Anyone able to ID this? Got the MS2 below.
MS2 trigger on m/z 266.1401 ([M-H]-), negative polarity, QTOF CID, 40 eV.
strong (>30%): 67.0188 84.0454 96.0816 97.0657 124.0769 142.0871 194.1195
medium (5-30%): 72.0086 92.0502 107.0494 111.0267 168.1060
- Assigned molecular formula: C14H21NO4
- Can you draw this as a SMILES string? CCC1CCC(C(=O)NC2CC2C2CC2C(=O)O)O1
